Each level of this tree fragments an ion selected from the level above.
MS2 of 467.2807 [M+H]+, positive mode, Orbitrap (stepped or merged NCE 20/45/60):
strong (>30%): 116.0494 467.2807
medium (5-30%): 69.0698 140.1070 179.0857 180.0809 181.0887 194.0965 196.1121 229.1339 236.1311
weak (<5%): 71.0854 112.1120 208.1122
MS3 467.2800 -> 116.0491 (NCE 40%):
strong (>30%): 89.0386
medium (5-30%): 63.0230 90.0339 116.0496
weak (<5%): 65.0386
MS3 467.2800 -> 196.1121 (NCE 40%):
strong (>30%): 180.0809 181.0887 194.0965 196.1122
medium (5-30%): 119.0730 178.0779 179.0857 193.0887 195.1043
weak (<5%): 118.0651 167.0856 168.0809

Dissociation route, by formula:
C30H35N4O+ -(C22H29N3O)-> C8H6N+
C30H35N4O+ -(C16H21N3O)-> C14H14N+
{"formula": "C30H34N4O", "class": "Piperazines", "smiles": "N#Cc1ccc(CNC(=O)CCCCCN2CCN(c3ccccc3-c3ccccc3)CC2)cc1"}
